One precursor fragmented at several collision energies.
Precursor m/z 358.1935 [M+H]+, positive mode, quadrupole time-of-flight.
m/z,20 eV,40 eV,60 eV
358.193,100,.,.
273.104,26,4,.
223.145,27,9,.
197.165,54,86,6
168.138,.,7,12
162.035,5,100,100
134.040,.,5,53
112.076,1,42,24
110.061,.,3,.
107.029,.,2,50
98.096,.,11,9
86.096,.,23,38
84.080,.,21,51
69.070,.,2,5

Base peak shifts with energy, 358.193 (C20H25FN3O2+) first, then 162.035 (C9H5FNO+) at the top of the ramp.
Q: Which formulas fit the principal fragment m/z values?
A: 273.104 C15H14FN2O2+; 223.145 C12H19N2O2+; 197.165 C11H21N2O+; 168.138 C10H18NO+; 162.035 C9H5FNO+; 134.040 C8H5FN+; 112.076 C6H10NO+; 98.096 C6H12N+
Q: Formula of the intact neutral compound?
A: C20H24FN3O2
Q: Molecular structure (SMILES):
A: O=C(c1cc2cc(F)ccc2[nH]1)N1CCC(C(=O)N2CCCCC2)CC1
